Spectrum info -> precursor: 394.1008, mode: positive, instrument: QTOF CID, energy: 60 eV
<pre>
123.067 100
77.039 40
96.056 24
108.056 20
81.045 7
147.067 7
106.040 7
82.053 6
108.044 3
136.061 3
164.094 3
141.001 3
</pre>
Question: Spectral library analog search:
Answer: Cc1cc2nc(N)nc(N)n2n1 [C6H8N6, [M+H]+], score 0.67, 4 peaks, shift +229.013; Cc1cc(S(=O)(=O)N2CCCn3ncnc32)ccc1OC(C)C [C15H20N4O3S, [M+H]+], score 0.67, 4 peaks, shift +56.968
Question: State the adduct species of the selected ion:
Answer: [M+H]+
Question: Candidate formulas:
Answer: C17H25Cl2NO3S (+0.8 ppm), C16H19N5O3S2 (+1.5 ppm), C15H18ClF2N3O5 (+8.2 ppm); 167 CHNOPSFCl formulas within 10 ppm
Question: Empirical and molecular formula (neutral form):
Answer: C16H19N5O3S2
Question: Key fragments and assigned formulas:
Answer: 147.067 C7H7N4+, 123.067 C5H7N4+, 82.053 C4H6N2+, 81.045 C4H5N2+, 77.039 C6H5+
Question: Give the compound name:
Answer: N-{1-[3-(1-methyl-1H-pyrazol-3-yl)-1,2,4-oxadiazol-5-yl]-3-(methylsulfanyl)propyl}benzenesulfonamide
Question: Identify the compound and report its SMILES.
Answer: CSCCC(NS(=O)(=O)c1ccccc1)c1nc(-c2ccn(C)n2)no1
